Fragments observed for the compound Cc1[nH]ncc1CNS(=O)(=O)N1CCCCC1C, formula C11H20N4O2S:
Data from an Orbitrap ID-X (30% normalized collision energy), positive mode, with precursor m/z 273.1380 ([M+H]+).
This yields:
[174.0336, 1.00]
[100.1123, 0.72]
[83.0605, 0.41]
[95.0605, 0.17]
[191.0854, 0.08]
[98.0966, 0.08]
[166.9958, 0.05]
